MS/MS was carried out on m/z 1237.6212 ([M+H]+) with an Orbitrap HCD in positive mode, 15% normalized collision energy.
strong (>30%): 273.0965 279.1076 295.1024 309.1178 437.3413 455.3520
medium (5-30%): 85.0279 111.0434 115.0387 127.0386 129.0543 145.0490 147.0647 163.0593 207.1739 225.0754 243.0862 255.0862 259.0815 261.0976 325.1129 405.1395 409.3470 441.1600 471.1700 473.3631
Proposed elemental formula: C59H96O27. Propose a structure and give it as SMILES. C12(C)CCC3(C(=O)OC4OC(COC5OC(COC6OC(C)C(O)C(O)C6O)C(O)C(O)C5O)C(O)C(O)C4O)CCC(C)(C)CC3C1=CCC1C3(C)CCC(OC4OCC(O)C(O)C4OC4OC(CO)C(O)C(O)C4O)C(C)(CO)C3CCC12C. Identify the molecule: Cauloside F. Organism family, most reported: Ranunculaceae.
